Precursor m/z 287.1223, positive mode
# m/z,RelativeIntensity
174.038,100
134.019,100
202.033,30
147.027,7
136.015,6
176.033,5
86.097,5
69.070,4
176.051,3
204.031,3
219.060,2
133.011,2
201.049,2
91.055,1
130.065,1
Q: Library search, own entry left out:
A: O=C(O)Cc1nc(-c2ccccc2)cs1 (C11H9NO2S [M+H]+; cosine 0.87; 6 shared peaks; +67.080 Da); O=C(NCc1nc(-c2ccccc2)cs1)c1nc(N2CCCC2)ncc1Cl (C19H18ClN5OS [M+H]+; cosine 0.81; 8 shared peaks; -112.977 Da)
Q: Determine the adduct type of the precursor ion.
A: [M+H]+
Q: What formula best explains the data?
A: C16H18N2OS
Q: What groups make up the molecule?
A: amide, benzene ring, thiazole
Q: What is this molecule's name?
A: N-[(1-methylcyclopropyl)methyl]-2-(4-phenyl-1,3-thiazol-2-yl)acetamide
Q: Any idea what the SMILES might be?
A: CC1(CNC(=O)Cc2nc(-c3ccccc3)cs2)CC1
Q: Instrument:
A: Bruker timsTOF Pro 2
Q: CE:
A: 40 eV
Q: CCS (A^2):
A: 172.9
